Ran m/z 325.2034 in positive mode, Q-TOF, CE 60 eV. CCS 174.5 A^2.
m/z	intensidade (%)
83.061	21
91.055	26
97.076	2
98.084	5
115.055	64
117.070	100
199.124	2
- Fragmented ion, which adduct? [M+H]+
- What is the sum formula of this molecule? C19H24N4O
- Candidate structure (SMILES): CN1CCN(C(=O)C2(c3ccccc3)CC2)CC1c1nccn1C
